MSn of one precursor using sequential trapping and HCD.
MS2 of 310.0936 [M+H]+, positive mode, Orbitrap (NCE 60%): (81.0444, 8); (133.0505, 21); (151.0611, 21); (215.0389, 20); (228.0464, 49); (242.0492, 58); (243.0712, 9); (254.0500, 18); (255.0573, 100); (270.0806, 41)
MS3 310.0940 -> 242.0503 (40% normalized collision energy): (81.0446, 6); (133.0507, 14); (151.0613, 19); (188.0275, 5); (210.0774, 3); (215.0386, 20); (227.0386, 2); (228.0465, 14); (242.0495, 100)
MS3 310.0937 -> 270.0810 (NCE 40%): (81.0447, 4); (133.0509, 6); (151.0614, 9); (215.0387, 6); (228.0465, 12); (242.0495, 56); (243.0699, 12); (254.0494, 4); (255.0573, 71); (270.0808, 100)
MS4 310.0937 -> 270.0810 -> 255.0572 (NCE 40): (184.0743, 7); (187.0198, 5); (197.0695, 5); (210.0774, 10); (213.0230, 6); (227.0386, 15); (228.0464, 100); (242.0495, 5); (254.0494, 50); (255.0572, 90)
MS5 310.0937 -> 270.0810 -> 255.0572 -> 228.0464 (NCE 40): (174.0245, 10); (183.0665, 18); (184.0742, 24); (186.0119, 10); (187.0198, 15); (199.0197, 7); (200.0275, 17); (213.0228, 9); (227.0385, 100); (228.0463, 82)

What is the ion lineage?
C13H14F2N5S+ -(C2H6F2)-> C11H8N5S+
C13H14F2N5S+ -(F2H2)-> C13H12N5S+ -(CH3)-> C12H9N5S+ -(CHN)-> C11H8N4S+
formula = C13H13F2N5S
smiles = CCc1cc2c(Nc3cnn(C)c3C(F)F)ncnc2s1
name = 5-(difluoromethyl)-N-{6-ethylthieno[2,3-d]pyrimidin-4-yl}-1-methyl-1H-pyrazol-4-amine
